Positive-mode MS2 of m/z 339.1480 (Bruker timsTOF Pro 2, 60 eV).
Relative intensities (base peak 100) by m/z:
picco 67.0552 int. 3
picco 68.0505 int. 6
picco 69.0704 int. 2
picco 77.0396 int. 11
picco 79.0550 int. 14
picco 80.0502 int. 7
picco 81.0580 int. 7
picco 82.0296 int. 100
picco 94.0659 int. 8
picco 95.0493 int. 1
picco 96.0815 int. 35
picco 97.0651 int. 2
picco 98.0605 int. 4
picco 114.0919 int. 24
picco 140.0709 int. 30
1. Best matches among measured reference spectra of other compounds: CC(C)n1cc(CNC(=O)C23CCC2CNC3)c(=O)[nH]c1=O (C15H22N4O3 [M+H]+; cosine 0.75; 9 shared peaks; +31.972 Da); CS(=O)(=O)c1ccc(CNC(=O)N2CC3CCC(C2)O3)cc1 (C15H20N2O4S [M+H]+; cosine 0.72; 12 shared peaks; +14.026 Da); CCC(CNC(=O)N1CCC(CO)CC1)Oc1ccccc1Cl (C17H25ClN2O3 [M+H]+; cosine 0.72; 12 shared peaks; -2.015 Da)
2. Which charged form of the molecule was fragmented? [M+H]+
3. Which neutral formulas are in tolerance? C13H24FN2O5P (+0.1 ppm), C17H23ClN2O3 (+3.0 ppm), C22H23ClO (-8.9 ppm); 54 CHNOPSFCl formulas within 10 ppm
4. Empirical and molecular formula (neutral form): C17H23ClN2O3
5. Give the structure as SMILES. O(c1ccccc1Cl)C(CC)CNC(=O)N1CC2CCC(C1)O2
